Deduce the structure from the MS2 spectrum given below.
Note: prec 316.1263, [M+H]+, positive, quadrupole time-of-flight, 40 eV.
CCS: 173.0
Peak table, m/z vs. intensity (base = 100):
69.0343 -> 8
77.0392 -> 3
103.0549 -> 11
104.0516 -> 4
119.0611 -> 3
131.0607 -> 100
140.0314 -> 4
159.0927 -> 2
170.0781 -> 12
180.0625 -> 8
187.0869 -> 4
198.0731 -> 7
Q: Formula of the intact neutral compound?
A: C17H15F2N3O
Q: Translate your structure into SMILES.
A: CC(Cn1ncc2ccccc21)C(=O)Nc1ccc(F)cc1F
